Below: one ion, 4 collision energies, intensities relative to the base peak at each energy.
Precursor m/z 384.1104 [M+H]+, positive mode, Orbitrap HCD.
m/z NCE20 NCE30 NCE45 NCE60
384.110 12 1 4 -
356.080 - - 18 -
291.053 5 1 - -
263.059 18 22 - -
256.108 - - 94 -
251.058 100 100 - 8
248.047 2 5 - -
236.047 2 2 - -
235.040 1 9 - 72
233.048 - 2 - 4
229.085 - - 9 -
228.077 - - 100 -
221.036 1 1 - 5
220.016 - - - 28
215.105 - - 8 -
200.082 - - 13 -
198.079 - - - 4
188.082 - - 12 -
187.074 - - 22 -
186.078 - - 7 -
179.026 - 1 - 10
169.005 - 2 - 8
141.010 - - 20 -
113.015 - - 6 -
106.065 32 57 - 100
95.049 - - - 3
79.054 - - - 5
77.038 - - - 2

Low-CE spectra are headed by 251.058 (C12H12ClN2O2+); high-CE spectra are headed by 106.065 (C7H8N+).
Question: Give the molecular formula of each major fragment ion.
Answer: 263.059 C13H12ClN2O2+; 256.108 C14H14N3O2+; 251.058 C12H12ClN2O2+; 220.016 C11H7ClNO2+; 141.010 C7H6ClO+; 106.065 C7H8N+
Question: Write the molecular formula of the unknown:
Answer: C20H18ClN3O3
Question: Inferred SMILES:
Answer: c1ccc(NCC(=O)NN=Cc2ccc(-c3ccc(OC)c(Cl)c3)o2)cc1
Question: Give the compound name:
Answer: 2-anilino-N'-{[5-(3-chloro-4-methoxyphenyl)-2-furyl]methylene}acetohydrazide
